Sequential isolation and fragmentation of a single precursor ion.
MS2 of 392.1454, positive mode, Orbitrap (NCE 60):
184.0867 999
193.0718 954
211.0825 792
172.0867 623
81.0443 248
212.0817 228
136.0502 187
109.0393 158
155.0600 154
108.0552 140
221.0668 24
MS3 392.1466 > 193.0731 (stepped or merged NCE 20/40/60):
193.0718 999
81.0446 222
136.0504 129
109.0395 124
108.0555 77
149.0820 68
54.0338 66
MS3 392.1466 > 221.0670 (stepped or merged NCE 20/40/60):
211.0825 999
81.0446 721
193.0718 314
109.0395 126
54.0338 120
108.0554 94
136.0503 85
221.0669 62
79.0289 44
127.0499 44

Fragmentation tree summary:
C19H18N7O3+ -(C11H9N3O)-> C8H9N4O2+
C19H18N7O3+ -(C10H9N3)-> C9H9N4O3+
ADDUCT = [M+H]+
FORMULA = C19H17N7O3
SMILES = Cn1c(=O)c2c(ncn2CC(=O)Nc2ccc(-c3ccccc3)nn2)n(C)c1=O
